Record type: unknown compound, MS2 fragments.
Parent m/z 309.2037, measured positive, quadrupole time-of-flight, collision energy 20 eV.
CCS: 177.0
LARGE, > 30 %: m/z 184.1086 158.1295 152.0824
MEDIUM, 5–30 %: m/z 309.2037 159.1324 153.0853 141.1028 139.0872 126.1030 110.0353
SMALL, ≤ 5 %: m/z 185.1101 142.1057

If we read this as [M+H]+, the neutral should be 309.2037 - 1.0073 = 308.1964 Da.
My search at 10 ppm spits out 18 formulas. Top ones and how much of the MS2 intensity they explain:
C14H24N6O2 +1.1 ppm, 92%
C11H25FN6O3 -2.6 ppm, 77%
C18H28O4 -7.6 ppm, 80%
Anyone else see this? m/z 141.1028 fits C7H13N2O+ from C14H24N6O2 but nothing from C18H28O4.
Assigned: C14H24N6O2; ppm error +1.1; rings + double bonds 6.
Explaining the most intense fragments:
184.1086 C8H14N3O2+, loss of C6H11N3
158.1295 C7H16N3O+, loss of C7H9N3O
152.0824 C7H10N3O+, loss of C7H15N3O
141.1028 C7H13N2O+, loss of C7H12N4O
139.0872 C7H11N2O+, loss of C7H14N4O
126.1030 C6H12N3+, loss of C8H13N3O2
110.0353 C4H4N3O+, loss of C10H21N3O
Bond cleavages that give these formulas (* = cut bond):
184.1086 *C(=O)NC1CCN(CC(N)=O)CC1
158.1295 *NC1CCN(CC(N)=O)CC1
152.0824 *C(=O)Nc1ccnn1C(C)C
141.1028 *C1CCN(CC(N)=O)CC1
The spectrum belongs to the C14H24N6O2 compound CC(C)n1nccc1NC(=O)NC1CCN(CC(N)=O)CC1.
